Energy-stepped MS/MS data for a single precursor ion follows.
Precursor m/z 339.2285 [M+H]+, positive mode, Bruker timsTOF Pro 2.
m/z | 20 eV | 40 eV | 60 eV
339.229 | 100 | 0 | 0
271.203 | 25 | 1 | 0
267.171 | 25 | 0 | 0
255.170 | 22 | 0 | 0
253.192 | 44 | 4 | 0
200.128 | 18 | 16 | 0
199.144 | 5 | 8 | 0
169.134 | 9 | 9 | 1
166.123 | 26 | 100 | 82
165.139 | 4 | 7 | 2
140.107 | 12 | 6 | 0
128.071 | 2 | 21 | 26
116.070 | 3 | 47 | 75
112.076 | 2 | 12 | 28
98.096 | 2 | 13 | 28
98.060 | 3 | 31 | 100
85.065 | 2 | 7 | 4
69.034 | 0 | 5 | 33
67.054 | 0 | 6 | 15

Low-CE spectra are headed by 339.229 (C18H31N2O4+); high-CE spectra are headed by 98.060 (C5H8NO+).
FORMULA	C18H30N2O4
SMILES	CC1(C)CN(C(=O)C2CC2)CCN1C(=O)CCOC1CCOCC1
